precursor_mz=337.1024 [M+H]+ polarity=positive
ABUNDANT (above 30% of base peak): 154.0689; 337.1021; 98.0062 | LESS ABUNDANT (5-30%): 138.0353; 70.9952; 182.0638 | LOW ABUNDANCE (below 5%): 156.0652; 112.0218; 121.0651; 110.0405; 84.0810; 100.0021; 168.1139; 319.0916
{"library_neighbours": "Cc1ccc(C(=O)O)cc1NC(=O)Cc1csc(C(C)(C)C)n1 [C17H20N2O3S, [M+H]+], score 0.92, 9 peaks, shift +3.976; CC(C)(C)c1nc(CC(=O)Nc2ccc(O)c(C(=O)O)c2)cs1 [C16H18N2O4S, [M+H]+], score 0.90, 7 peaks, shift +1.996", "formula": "C16H17FN2O3S", "smiles": "c1(F)ccc(C(=O)O)cc1NC(=O)Cc1csc(C(C)(C)C)n1", "instrument": "Bruker timsTOF Pro 2", "collision_energy": "stepped 20/40/60 eV", "ccs": "182.4"}
